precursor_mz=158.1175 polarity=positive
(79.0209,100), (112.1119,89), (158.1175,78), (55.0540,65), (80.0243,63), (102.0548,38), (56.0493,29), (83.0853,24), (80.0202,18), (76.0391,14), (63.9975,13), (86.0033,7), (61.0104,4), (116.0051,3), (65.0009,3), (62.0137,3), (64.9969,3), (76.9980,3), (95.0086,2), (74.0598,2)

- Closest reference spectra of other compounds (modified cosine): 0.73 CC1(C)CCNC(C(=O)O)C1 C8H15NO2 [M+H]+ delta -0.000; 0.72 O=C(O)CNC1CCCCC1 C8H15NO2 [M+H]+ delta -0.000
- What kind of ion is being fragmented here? [M+H]+
- Neutral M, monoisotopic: 157.1103
- Formula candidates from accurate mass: C8H15NO2 (-0.4 ppm)
- What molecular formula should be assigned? C8H15NO2
- Annotate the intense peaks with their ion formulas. 112.1119 C7H14N+; 102.0548 C4H8NO2+; 83.0853 C6H11+; 56.0493 C3H6N+; 55.0540 C4H7+
- Parent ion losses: CH2O2 (formic acid (or H2O + CO)) to 112.1119; C2H5NO2 (glycine) to 83.0853
- Molecular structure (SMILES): CC1CCC(C)N1CC(=O)O
- Known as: 2-(2,5-dimethylpyrrolidin-1-yl)acetic acid
- Instrument: Orbitrap ID-X
- Which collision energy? NCE 30%
